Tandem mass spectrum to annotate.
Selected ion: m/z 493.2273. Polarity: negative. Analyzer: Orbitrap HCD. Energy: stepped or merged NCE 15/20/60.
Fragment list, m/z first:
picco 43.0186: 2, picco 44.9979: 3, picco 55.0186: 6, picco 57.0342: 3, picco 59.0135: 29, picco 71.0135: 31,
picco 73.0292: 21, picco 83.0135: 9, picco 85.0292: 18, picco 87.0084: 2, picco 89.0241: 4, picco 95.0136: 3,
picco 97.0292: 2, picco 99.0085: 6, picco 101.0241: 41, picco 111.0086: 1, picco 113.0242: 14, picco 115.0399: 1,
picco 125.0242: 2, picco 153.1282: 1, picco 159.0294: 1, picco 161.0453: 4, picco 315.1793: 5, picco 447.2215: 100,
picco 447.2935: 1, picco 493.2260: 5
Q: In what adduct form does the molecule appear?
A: [M+HCOO]-
Q: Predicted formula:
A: C21H36O10
Q: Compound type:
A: Lipids and lipid-like molecules > Prenol lipids > Terpene glycosides
Q: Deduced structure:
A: CC1(C)C2CCC(COC3OC(COC4OCC(O)(CO)C4O)C(O)C(O)C3O)C1C2
